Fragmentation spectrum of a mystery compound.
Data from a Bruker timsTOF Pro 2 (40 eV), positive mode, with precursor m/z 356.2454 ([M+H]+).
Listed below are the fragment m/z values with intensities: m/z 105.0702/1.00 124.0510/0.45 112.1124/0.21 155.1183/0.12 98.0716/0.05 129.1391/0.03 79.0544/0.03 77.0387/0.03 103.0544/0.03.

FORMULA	C20H29N5O
SMILES	Cc1cn(C(C)c2ccccc2)nc1NC(=O)NCC1CCN(C)CC1
NAME	3-[4-methyl-1-(1-phenylethyl)-1H-pyrazol-3-yl]-1-[(1-methylpiperidin-4-yl)methyl]urea
